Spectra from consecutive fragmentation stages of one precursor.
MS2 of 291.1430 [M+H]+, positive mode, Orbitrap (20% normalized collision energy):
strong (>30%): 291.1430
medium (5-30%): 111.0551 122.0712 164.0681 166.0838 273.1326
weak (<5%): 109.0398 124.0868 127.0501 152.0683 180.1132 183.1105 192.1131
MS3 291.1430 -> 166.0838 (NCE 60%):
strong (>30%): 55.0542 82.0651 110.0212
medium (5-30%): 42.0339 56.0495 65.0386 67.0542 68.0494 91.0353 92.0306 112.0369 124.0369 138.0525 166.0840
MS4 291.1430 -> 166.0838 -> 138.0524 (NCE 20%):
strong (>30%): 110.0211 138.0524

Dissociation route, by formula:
C12H18F3N4O+ -(C5H7N3O)-> C7H11F3N+ -(C2H4)-> C5H7F3N+
1. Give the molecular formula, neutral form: C12H17F3N4O
2. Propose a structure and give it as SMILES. Cc1cc(C(=O)NCC2CCN(CC(F)(F)F)C2)n[nH]1
3. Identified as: 3-methyl-N-{[1-(2,2,2-trifluoroethyl)pyrrolidin-3-yl]methyl}-1H-pyrazole-5-carboxamide
